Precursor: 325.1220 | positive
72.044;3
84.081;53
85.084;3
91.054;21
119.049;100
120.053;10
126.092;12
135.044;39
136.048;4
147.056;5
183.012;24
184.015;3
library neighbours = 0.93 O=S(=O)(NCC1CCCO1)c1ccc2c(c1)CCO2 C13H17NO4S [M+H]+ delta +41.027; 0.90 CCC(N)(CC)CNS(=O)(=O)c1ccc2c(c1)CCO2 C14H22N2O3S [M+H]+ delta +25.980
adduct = [M+H]+
candidate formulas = C23H16O2 (-0.9 ppm), C15H20N2O4S (+1.1 ppm), C9H21N6O3PS (+4.2 ppm), C13H23ClFN2O2P (-6.9 ppm), C17H18F2O4 (-8.0 ppm); 59 CHNOPSFCl formulas within 10 ppm
formula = C15H20N2O4S
smiles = CC(=O)N1CCC(NS(=O)(=O)c2ccc3c(c2)CCO3)CC1
instrument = Bruker timsTOF Pro 2
collision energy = 40 eV
ccs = 174.4
